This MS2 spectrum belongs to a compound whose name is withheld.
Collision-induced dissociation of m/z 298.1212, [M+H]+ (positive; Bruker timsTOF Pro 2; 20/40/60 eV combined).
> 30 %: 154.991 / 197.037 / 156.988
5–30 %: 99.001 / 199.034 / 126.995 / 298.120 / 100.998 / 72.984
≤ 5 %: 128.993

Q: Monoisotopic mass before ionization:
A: 297.1132
Q: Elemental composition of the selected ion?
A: C15H21ClNO3+
Q: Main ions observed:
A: 197.037 C10H10ClO2+, 154.991 C7H4ClO2+, 99.001 C5H4Cl+
Q: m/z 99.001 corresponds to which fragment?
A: C5H4Cl+
Q: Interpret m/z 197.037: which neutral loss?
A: C5H11NO
Q: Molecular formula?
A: C15H20ClNO3
Q: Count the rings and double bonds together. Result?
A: 6
Q: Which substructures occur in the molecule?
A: amide; methoxy; benzene ring; aryl chloride
Q: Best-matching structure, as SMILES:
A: COCC1CCN1C(=O)c1ccc(OC(C)C)cc1Cl
